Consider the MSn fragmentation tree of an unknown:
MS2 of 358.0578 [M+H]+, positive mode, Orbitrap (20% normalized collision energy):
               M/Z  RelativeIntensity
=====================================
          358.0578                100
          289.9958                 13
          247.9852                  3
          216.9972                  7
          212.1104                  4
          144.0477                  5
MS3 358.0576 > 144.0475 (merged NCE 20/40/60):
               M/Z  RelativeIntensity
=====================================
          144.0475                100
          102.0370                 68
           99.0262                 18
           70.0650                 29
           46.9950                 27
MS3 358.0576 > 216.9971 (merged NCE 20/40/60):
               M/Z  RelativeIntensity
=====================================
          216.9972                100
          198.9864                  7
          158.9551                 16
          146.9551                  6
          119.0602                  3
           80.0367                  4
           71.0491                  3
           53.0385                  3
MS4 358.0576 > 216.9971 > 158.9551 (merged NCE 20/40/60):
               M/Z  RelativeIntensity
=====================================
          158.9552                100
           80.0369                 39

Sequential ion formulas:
C14H21BrN3OS+ -(C8H11BrN2)-> C6H10NOS+
Formula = C14H20BrN3OS
Smiles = O=C(CSC1CCCC1)N1CC(Cn2cc(Br)cn2)C1
